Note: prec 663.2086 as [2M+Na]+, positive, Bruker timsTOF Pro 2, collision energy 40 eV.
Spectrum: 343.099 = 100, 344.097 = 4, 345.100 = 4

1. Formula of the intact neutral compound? C15H14F2N4O2
